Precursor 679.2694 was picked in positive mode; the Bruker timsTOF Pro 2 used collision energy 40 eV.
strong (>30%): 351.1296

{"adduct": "[2M+Na]+", "neutral_mass": "328.1399", "formula": "C16H19F3N2O2"}
